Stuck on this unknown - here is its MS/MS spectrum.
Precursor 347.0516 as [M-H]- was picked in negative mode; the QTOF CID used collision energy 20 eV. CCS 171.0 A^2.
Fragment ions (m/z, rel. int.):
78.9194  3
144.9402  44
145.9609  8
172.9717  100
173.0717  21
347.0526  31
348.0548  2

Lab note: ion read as [M-H]-, so M = 347.0516 + 1.0073 = 348.0589 Da.
The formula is C15H17BrN4O (+0.9 ppm, RDBE 9).
Product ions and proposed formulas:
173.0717 C10H9N2O-, loss of C5H7BrN2
172.9717 C5H6BrN2-, loss of C10H10N2O
144.9402 C3H2BrN2-, loss of C12H14N2O
78.9194 Br-, loss of C15H16N4O; bromide
Bond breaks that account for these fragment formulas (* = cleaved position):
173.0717 *C(=O)NC(c1cccnc1)C1CC1
172.9717 *c1c(Br)cnn1CC
144.9402 *c1c(Br)cnn1*
Taken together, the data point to 4-bromo-N-[cyclopropyl(pyridin-3-yl)methyl]-1-ethyl-1H-pyrazole-5-carboxamide (C15H17BrN4O; CCn1ncc(Br)c1C(=O)NC(c1cccnc1)C1CC1).
